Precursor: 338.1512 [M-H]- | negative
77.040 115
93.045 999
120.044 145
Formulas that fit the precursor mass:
C19H21N3O3 (+0.5 ppm), C17H23F2N3S (+1.2 ppm), C16H22FN3O4 (-2.8 ppm), C14H21F4N3O2 (+4.4 ppm), C15H25N5S2 (+9.8 ppm); 45 CHNOPSFCl formulas within 10 ppm
Chemical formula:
C19H21N3O3
Top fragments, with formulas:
120.044 C7H6NO-, 93.045 C5H5N2-, 77.040 C6H5-
Molecular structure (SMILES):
O=C(O)c1ccc(C(=O)NCC2CCN(c3ccncc3)CC2)cc1
Instrument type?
Bruker timsTOF Pro 2
Collision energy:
60 eV
CCS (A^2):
202.9
